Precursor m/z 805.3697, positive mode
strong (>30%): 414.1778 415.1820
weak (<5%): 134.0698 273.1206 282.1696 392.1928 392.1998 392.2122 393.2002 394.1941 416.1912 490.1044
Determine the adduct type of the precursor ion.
[2M+Na]+
Identify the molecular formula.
C23H25N3O3
Rings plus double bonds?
13
Substructure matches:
amide, lactam, benzene ring
Name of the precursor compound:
1-benzyl-N-[3-methyl-4-(2-oxopyrrolidin-1-yl)phenyl]-5-oxopyrrolidine-3-carboxamide
SMILES:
Cc1cc(NC(=O)C2CC(=O)N(Cc3ccccc3)C2)ccc1N1CCCC1=O
Instrument:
Bruker timsTOF Pro 2
CE:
40 eV
CCS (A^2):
222.9
